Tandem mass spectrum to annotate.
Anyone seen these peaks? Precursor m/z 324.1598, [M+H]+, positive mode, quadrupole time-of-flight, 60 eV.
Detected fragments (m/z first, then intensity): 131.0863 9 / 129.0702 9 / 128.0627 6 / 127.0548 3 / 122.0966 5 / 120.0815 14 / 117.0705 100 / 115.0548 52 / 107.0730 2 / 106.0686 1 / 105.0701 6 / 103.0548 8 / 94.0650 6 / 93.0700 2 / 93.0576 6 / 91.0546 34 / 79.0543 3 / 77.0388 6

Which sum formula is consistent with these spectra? C20H21NO3. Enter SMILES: CC(C(=O)O)c1cccc(NC(=O)CC2CCc3ccccc32)c1. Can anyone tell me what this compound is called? 2-{3-[2-(2,3-dihydro-1H-inden-1-yl)acetamido]phenyl}propanoic acid.
